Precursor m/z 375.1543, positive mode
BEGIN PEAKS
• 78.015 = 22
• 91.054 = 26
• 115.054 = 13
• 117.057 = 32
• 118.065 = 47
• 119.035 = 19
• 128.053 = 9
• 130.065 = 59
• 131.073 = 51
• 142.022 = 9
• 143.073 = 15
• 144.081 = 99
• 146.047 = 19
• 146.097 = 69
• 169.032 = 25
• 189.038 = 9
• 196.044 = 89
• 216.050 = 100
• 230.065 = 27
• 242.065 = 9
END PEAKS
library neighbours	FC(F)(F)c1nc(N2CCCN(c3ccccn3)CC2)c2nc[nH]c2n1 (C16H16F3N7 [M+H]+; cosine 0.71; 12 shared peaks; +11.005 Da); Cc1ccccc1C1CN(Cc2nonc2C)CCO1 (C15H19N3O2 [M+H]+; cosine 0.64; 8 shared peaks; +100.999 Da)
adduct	[M+H]+
formula	C18H17F3N6
smiles	C(F)(F)(F)c1nc(N2CCCN3c4ccccc4CC3C2)c2nc[nH]c2n1
instrument	Bruker timsTOF Pro 2
collision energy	60 eV
ccs	176.5
